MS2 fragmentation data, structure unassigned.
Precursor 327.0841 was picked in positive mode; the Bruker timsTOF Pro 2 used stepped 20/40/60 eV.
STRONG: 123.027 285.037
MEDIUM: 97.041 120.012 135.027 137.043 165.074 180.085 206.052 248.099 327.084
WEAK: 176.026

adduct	[M+H]+
formula	C14H18N2O3S2
smiles	CC(C)c1ccc(SCc2nc(CS(C)(=O)=O)no2)cc1
